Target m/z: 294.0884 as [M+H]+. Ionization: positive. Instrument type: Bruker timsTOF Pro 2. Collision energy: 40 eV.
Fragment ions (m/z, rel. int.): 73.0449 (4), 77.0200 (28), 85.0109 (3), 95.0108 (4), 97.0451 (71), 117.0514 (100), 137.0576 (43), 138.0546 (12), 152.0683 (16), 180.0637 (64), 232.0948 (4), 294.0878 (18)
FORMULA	C11H14F3N3OS
NAME	1-(4-ethyl-1,2,3-thiadiazole-5-carbonyl)-3-(trifluoromethyl)piperidine
SMILES	CCc1nnsc1C(=O)N1CCCC(C(F)(F)F)C1
